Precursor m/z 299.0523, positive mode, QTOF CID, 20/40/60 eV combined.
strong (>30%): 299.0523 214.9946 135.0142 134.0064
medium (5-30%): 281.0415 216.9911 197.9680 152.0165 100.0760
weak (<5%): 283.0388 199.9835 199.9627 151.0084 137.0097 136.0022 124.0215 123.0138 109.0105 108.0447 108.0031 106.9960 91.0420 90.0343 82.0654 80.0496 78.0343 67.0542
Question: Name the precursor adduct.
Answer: [M+H]+
Question: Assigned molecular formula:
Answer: C12H14N2O3S2
Question: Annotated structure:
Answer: O=S(=O)(NC1CCCC1O)c1cnc2ccsc2c1
